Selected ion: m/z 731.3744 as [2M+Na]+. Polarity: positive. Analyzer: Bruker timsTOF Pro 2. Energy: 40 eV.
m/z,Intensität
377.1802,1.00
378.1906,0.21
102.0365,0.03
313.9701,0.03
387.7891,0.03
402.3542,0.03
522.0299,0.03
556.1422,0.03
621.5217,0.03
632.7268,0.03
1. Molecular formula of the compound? C17H22N8O
2. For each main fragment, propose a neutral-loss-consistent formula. 377.1802 C17H22N8NaO+
3. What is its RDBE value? 11
4. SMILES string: Cc1nn(C)c(C)c1-c1cc(C(=O)N2CCCC2Cn2cncn2)[nH]n1
